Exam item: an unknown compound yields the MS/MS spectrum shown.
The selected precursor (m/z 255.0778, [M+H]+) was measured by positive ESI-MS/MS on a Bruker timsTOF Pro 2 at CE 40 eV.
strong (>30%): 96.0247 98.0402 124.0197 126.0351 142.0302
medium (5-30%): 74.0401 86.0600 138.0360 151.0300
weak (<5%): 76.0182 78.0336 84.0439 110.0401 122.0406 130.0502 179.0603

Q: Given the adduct [M+H]+, what is the neutral mass? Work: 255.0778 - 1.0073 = 254.0705 Da.
25 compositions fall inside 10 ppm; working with C11H11FN2O4 (+0.9 ppm; RDBE 7).
Can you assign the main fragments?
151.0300 C7H4FN2O+, loss of C4H8O3
138.0360 C7H5FNO+, loss of C4H7NO3
126.0351 C6H5FNO+, loss of C5H7NO3
124.0197 C6H3FNO+, loss of C5H9NO3
98.0402 C5H5FN+, loss of C6H7NO4
96.0247 C5H3FN+, loss of C6H9NO4
86.0600 C4H8NO+, loss of C7H4FNO3
Taken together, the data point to O=C(O)C1COCCN1C(=O)c1cncc(F)c1 (C11H11FN2O4).
